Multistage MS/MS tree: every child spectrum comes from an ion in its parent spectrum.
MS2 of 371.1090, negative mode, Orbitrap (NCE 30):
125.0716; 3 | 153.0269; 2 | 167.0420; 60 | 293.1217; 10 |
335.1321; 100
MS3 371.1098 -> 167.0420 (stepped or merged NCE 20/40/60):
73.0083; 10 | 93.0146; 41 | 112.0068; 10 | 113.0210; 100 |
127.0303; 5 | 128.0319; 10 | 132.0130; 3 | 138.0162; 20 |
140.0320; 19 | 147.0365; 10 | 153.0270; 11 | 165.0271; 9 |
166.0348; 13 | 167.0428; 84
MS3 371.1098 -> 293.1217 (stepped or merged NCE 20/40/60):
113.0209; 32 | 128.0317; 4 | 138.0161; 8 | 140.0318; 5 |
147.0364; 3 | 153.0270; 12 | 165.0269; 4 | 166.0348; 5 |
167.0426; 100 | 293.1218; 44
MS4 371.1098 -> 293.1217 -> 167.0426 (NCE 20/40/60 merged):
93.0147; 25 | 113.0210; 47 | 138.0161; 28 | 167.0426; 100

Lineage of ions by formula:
C16H18ClF2N4O2- -(C8H13ClN2O2)-> C8H5F2N2-
C16H18ClF2N4O2- -(C2H3ClO)-> C14H15F2N4O- -(C6H10N2O)-> C8H5F2N2-
Q: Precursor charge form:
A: [M+Cl]-
Q: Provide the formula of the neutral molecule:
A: C16H18F2N4O2
Q: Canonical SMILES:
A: CC(=O)N1CCC(NC(=O)Cn2cnc3cc(F)c(F)cc32)CC1
